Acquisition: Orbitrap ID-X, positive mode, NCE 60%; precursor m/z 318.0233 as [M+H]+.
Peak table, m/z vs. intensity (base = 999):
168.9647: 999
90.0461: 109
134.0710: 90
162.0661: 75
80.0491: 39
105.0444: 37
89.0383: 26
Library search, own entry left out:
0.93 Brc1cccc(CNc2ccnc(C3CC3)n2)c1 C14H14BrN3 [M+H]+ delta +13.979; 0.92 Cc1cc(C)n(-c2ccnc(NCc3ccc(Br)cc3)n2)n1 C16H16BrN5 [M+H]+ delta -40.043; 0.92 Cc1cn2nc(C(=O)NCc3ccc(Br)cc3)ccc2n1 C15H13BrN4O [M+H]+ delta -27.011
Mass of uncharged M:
317.0164
Composition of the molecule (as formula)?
C14H12BrN3O
Exercise: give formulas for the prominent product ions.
168.9647 C7H6Br+; 162.0661 C8H8N3O+; 134.0710 C7H8N3+; 105.0444 C6H5N2+; 90.0461 C7H6+
Neutral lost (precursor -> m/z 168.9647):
C7H7N3O
Structure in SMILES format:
c1(CNc2cc(-c3ccco3)[nH]n2)ccc(Br)cc1
